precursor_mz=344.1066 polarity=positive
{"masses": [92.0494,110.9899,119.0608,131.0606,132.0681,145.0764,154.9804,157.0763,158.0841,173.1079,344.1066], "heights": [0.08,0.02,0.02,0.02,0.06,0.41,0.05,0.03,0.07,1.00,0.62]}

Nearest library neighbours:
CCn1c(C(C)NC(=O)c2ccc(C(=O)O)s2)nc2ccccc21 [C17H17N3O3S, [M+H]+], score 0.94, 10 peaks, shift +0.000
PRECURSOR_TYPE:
[M+H]+
Candidate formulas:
C17H17N3O3S (+0.8 ppm), C11H18N7O2PS (+3.8 ppm), C13H16F2N5O2P (-4.8 ppm), C10H17F3N5O3P (-8.1 ppm); 76 CHNOPSFCl formulas within 10 ppm
Which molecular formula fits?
C17H17N3O3S
Identify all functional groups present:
carboxylic acid, amide, benzene ring, thiophene, imidazole
Any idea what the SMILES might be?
CCn1c(CCNC(=O)c2ccc(C(=O)O)s2)nc2ccccc21
Instrument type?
Bruker timsTOF Pro 2
Which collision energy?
stepped 20/40/60 eV
Collision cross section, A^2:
183.7
